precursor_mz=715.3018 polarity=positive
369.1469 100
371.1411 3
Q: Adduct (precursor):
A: [2M+Na]+
Q: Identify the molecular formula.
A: C18H23ClN4O
Q: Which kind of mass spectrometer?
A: Bruker timsTOF Pro 2
Q: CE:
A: 40 eV
Q: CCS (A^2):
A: 277.8
